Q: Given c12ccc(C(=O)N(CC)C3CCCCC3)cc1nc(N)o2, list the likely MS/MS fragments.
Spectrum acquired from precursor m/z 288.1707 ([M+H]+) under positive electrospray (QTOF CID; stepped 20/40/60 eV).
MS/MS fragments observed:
INTENSE at m/z 135.056 [C7H7N2O+] 161.036 [C8H5N2O2+] 206.093 [C10H12N3O2+] 288.171 [C16H22N3O2+].
MODERATE at m/z 93.035 [C6H5O+] 133.041 [C7H5N2O+] 160.052 [C8H6N3O+].
FAINT at m/z 78.035 [C5H4N+] 105.046 [C6H5N2+] 188.083 [C10H10N3O+].
CCS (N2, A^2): 169.3
